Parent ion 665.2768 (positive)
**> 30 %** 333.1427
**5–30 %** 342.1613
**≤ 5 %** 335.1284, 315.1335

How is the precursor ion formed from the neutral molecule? [2M+H]+
Deduce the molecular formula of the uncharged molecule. C15H19F3N2O3
Which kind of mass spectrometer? Bruker timsTOF Pro 2
Which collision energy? 20 eV
CCS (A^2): 249.0
